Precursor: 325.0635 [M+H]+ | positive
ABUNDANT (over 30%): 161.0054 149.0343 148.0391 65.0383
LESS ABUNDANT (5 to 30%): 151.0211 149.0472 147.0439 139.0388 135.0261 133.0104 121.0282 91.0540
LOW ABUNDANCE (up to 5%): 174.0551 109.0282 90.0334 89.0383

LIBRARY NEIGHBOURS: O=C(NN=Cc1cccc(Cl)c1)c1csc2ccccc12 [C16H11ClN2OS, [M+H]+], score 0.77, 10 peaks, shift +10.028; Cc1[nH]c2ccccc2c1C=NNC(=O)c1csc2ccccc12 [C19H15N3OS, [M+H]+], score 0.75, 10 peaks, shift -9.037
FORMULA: C17H12N2O3S
FRAGMENTS: 161.0054 C9H5OS+, 149.0472 C8H7NO2+, 149.0343 C7H5N2O2+, 148.0391 C8H6NO2+, 135.0261 C8H7S+, 133.0104 C8H5S+, 121.0282 C7H5O2+, 65.0383 C5H5+
RDBE: 13
SMILES: O=C(NN=Cc1ccc2c(c1)OCO2)c1csc2ccccc12
NAME: N'-(1,3-benzodioxol-5-ylmethylene)-1-benzothiophene-3-carbohydrazide
INSTRUMENT: Orbitrap ID-X
COLLISION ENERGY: NCE 60%
